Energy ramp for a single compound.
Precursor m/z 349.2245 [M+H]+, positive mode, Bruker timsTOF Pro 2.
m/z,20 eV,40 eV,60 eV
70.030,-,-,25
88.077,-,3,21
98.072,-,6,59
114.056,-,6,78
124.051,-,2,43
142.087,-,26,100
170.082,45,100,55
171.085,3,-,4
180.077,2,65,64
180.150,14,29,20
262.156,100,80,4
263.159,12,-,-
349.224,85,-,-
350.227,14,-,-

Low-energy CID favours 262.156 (C14H20N3O2+), whereas high-energy CID favours 142.087 (C7H12NO2+).
What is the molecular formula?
C18H28N4O3
What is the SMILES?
Cn1nc(C2CCCCC2)cc1NC(=O)CCC(=O)N1CCOCC1
